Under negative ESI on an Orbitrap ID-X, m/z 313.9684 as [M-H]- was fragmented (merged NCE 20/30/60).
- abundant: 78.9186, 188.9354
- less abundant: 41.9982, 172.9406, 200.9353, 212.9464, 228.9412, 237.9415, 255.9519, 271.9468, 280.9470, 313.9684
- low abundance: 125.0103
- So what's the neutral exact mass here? 314.9767
- Can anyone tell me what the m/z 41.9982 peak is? CNO-
- Which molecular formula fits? C9H7BrFN5O2
- Number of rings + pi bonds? 8
- Which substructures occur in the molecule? aniline nitrogen, benzene ring, aryl fluoride, aryl bromide
- Tentative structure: Nc1nonc1C(=Nc1ccc(F)c(Br)c1)NO
- Name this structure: IDO-IN-1
